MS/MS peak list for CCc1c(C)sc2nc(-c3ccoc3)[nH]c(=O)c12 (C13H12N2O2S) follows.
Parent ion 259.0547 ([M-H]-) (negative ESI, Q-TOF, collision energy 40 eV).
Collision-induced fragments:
strong (>30%): 215.028 [C11H7N2OS-] 216.036 [C11H8N2OS-] 243.024 [C12H7N2O2S-]
medium (5-30%): 92.015 231.060 [C12H11N2OS-] 259.055 [C13H11N2O2S-]
weak (<5%): 197.070
